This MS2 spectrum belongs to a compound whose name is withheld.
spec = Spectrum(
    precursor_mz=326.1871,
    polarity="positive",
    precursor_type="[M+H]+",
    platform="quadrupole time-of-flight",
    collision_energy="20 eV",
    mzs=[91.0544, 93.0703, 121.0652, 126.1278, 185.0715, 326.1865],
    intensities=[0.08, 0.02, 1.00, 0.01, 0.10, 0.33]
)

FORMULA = C19H23N3O2
SMILES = COc1ccccc1CN(C(=O)c1cc(N(C)C)ccn1)C1CC1
